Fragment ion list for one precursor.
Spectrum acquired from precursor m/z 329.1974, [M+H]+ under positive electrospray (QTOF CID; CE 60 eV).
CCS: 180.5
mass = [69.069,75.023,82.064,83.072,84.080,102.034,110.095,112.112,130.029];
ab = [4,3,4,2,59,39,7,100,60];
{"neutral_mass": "328.1899", "precursor_ion": "C18H25N4O2+", "fragments": "130.029 C8H4NO+, 112.112 C7H14N+, 84.080 C5H10N+", "diagnostic_ions": "84.080 = tetrahydropyridinium (piperidine type)", "formula": "C18H24N4O2", "rdbe": "9", "groups": "amide; tertiary amine; nitrile; benzene ring; piperidine", "smiles": "CCN1CCC(N(C)C(=O)CNC(=O)c2ccc(C#N)cc2)CC1", "name": "2-[(4-cyanophenyl)formamido]-N-(1-ethylpiperidin-4-yl)-N-methylacetamide"}
